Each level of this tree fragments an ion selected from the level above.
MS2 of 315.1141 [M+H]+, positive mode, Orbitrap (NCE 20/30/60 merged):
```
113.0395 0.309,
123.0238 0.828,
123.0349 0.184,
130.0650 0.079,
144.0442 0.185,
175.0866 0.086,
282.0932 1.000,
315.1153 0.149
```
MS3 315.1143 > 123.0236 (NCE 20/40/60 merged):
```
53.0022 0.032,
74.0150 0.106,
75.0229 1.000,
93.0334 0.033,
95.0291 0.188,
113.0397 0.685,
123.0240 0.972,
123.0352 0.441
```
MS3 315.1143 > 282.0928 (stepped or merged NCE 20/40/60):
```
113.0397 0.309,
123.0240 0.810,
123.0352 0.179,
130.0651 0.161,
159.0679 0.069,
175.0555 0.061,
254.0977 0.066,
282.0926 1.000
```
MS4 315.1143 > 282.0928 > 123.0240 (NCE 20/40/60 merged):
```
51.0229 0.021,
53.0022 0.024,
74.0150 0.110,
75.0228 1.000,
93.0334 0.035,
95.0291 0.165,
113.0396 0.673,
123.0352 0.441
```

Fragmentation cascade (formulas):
C17H16FN2O3+ -(C10H12N2O2)-> C7H4FO+
C17H16FN2O3+ -(H3NO)-> C17H13FNO2+ -(C10H9NO)-> C7H4FO+
Chemical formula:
C17H15FN2O3
What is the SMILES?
c1(C=CC(=O)NO)cc(C=CC(=O)c2cccc(F)c2)cn1C
